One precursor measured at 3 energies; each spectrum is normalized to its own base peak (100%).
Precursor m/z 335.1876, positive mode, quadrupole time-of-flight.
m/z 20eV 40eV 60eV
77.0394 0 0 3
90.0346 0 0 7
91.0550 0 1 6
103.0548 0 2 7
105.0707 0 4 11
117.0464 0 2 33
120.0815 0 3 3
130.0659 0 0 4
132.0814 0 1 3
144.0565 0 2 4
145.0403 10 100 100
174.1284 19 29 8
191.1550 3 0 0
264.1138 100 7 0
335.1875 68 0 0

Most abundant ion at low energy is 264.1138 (C16H14N3O+); at high energy it is 145.0403 (C8H5N2O+).
Precursor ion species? [M+H]+
Which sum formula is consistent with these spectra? C20H22N4O
Structure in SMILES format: O=C(NC(CN1CCCC1)c1ccccc1)c1c[nH]c2ncccc12
